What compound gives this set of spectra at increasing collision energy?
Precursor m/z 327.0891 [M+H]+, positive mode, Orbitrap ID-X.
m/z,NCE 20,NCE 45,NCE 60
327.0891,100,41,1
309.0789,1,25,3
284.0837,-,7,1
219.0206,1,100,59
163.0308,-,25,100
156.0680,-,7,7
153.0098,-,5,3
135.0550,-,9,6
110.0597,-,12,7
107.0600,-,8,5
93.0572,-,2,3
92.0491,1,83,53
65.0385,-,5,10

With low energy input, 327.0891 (C18H16ClN2O2+) is the prominent product ion; with high energy input, 163.0308 (C10H8Cl+) is.
- Base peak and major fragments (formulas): 309.0789 C18H14ClN2O+; 219.0206 C12H8ClO2+; 163.0308 C10H8Cl+; 92.0491 C6H6N+
- What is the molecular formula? C18H15ClN2O2
- Compound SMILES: n1cccc(CNC(=O)c2ccc(-c3ccc(C)c(Cl)c3)o2)c1
